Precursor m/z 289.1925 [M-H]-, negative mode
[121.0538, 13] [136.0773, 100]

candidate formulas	C17H26N2O2 (+1.2 ppm), C14H27FN2O3 (-2.7 ppm), C10H23FN8O (+6.5 ppm); 8 CHNOPSFCl formulas within 10 ppm
formula	C17H26N2O2
fragments	136.0773 C8H10NO-; 121.0538 C7H7NO-
rdbe	6
groups	amide, phenol, secondary amine, benzene ring, piperidine
smiles	CCc1ccc(O)c(NC(=O)CC(C)C2CCCNC2)c1
instrument	Bruker timsTOF Pro 2
collision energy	40 eV
ccs	177.2
